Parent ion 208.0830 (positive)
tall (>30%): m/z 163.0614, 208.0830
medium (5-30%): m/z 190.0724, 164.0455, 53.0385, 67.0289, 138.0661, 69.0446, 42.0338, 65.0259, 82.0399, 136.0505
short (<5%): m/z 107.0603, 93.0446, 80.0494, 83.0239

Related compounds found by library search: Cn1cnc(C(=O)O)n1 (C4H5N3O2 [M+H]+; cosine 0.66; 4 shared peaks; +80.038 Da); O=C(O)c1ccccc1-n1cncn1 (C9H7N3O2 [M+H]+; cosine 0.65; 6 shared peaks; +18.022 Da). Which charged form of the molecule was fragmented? [M+H]+. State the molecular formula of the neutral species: C8H9N5O2. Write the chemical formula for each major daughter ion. 190.0724 C8H8N5O+, 107.0603 C6H7N2+, 93.0446 C5H5N2+, 80.0494 C5H6N+. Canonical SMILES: Cc1nn(C)c(-n2cncn2)c1C(=O)O. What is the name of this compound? 1,3-dimethyl-5-(1H-1,2,4-triazol-1-yl)-1H-pyrazole-4-carboxylic acid. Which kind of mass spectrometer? Orbitrap ID-X, MSn scans merged into one pseudo-MS2. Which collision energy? NCE 20/30/40/60 merged.
